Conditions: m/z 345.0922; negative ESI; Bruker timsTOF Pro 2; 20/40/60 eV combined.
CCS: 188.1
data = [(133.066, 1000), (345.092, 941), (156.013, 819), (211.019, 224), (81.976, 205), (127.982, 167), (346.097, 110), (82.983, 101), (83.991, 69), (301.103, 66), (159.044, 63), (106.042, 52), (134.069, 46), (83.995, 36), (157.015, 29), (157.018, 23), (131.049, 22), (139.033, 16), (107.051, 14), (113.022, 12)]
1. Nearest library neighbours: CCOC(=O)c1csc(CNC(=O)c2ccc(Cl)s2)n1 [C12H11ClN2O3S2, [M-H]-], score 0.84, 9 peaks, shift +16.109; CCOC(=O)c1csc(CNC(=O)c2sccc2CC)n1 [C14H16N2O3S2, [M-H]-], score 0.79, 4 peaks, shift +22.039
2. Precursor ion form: [M-H]-
3. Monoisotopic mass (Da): 346.0987
4. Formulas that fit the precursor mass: C17H18N2O4S (+2.2 ppm), C9H17ClF2N6O4 (+7.8 ppm), C14H20Cl2N4O2 (+9.1 ppm); 94 CHNOPSFCl formulas within 10 ppm
5. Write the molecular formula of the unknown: C17H18N2O4S
6. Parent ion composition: C17H17N2O4S-
7. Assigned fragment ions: 156.013 C6H6NO2S-, 133.066 C9H9O-, 127.982 C4H2NO2S-, 82.983 C3HNS-, 81.976 C3NS-
8. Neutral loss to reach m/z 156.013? C11H11NO2
9. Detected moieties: ester; amide; benzene ring; thiazole
10. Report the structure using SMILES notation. CCOC(=O)c1csc(CNC(=O)C2CCOc3ccccc32)n1
